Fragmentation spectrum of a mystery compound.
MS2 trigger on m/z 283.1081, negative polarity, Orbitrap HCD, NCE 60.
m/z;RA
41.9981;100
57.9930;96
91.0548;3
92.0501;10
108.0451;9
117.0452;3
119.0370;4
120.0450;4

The [M-H]- assignment implies a neutral mass of 283.1081 + 1.0073 = 284.1154 Da.
Accurate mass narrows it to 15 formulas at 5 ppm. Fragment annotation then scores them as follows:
C10H17N6O2P +1.1 ppm, 100%
C16H16N2O3 -2.5 ppm, 100%
C9H13FN8O2 +2.9 ppm, 100%
C7H18FN6O3P -2.9 ppm, 97%
Fragment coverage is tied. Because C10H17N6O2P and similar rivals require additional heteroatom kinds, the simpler C16H16N2O3 is chosen (-2.5 ppm; RDBE 10).
Going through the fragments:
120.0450 C7H6NO-, loss of C9H9NO2
119.0370 C7H5NO-, loss of C9H10NO2
108.0451 C6H6NO-, loss of C10H9NO2
92.0501 C6H6N-, loss of C10H9NO3
57.9930 CNO2-, loss of C15H15NO
41.9981 CNO-, loss of C15H15NO2; cyanate
Assigned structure O=C(NO)c1cccc(C(=O)NCCc2ccccc2)c1; molecular formula C16H16N2O3.
